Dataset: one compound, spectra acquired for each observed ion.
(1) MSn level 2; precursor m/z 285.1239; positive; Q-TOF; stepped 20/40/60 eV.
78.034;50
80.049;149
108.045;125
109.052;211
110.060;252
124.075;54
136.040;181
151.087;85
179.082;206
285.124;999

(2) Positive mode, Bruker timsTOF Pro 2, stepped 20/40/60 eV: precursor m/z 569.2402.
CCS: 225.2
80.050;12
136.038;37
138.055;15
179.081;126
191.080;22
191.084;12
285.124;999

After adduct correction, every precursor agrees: 284.1166 from 285.1239 as [M+H]+, 284.1165 from 569.2402 as [2M+H]+.
- Determine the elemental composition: C16H16N2O3
- Identify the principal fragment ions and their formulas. from the [M+H]+ precursor, 179.082 C9H11N2O2+, 136.040 C7H6NO2+, 110.060 C6H8NO+, 109.052 C6H7NO+, 80.049 C5H6N+
- Give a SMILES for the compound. O=C(c1ccn(C)c(=O)c1)N1CCOc2ccccc2C1
